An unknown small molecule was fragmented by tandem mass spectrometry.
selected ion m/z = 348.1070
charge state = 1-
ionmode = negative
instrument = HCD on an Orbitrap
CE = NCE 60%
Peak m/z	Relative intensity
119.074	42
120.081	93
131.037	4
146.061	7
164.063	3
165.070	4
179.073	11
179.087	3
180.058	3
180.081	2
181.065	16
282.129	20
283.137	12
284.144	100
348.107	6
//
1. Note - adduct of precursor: [M-H]-
2. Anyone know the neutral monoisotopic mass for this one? 349.1136
3. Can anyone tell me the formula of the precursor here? C21H18NO2S-
4. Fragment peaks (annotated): 165.070 C13H9-, 164.063 C13H8-, 120.081 C8H10N-, 119.074 C8H9N-
5. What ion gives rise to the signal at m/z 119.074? C8H9N-
6. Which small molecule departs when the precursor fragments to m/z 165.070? C8H9NO2S
7. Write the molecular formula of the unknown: C21H19NO2S
8. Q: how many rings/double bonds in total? 13
9. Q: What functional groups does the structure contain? aniline nitrogen, sulfonamide, benzene ring
10. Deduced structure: Cc1cc(C)cc(NS(=O)(=O)c2ccc3c(c2)Cc2ccccc2-3)c1
11. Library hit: N-(3,5-dimethylphenyl)-9H-fluorene-2-sulfonamide
